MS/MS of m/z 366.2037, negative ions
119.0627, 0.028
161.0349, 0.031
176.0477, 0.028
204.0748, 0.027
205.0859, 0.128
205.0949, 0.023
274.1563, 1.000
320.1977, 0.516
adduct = [M+HCOO]-
candidate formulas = C17H27N3O3 (+0.8 ppm), C12H28ClN7O (+3.5 ppm), C15H26F3N3O (+8.4 ppm); 15 CHNOPSFCl formulas within 10 ppm
formula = C17H27N3O3
precursor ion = C18H28N3O5-
fragments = 320.1977 C17H26N3O3-; 274.1563 C15H20N3O2-; 161.0349 C8H5N2O2-
smiles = CCOC1CC(O)(CNC(=O)c2cnn3c2CCCC3)C1(C)C
instrument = Bruker timsTOF Pro 2
collision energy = stepped 20/40/60 eV
ccs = 205.9
